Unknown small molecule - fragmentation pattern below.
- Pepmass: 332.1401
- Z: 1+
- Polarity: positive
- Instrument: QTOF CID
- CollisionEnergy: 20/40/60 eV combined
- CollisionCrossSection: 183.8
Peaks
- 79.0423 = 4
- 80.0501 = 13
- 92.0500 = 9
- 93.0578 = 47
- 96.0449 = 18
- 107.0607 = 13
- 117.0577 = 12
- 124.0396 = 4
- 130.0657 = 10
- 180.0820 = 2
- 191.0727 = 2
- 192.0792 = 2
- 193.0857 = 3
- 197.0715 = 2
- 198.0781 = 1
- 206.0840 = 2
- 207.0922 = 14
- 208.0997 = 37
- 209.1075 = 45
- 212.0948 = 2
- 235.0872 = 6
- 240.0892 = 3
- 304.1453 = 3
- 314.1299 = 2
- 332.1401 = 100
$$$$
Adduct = [M+H]+
Precursor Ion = C20H18N3O2+
Formula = C20H17N3O2
Smiles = c1(N(Cc2ccncc2)C(=O)Cc2cc(C)on2)cccc(C#C)c1
